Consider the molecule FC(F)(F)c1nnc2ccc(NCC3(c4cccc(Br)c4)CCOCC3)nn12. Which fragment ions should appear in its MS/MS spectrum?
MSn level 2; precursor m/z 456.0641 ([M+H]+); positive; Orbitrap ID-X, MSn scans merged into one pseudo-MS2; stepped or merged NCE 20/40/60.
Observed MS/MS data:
456.064 : 14 C18H18BrF3N5O+ / 204.049 : 37 C6H5F3N5+ / 189.038 : 100 C6H4F3N4+ / 187.042 : 35 / 184.043 : 7 C6H4F2N5+ / 168.965 : 22 C7H6Br+ / 165.041 : 6 / 141.026 : 60 / 129.070 : 16 C10H9+ / 128.062 : 12 / 121.051 : 11 C5H5N4+ / 91.010 : 22 / 90.046 : 11 / 90.015 : 27 / 89.038 : 10 / 64.018 : 13
